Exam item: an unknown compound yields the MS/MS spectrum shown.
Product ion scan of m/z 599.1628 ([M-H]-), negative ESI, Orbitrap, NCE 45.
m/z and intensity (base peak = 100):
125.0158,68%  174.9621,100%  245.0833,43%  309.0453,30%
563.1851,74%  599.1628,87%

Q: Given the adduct [M-H]-, what is the neutral mass? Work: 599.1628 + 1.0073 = 600.1701 Da.
Accurate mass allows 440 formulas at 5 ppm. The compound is C31H29ClN6O3S (-1.6 ppm, 20 rings plus double bonds).
Working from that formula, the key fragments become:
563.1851 C31H27N6O3S-, loss of hydrogen chloride (ClH)
174.9621 C6H4ClO2S-, loss of C25H24N6O
The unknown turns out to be Kira8; its formula is C31H29ClN6O3S and its SMILES is Cc1ccc2c(NS(=O)(=O)c3ccccc3Cl)cccc2c1Oc1ncccc1-c1ccnc(NC2CCCNC2)n1.
